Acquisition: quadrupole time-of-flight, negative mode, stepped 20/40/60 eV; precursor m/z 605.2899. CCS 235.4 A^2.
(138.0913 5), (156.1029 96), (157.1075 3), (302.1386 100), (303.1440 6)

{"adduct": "[2M-H]-", "formula": "C17H21NO4", "fragments": "302.1386 C17H20NO4-, 156.1029 C8H14NO2-, 138.0913 C8H12NO-", "groups": "carboxylic acid; amide; benzene ring; piperidine", "smiles": "C1CCC(CCC(=O)O)N(C(=O)C2COc3ccccc32)C1"}
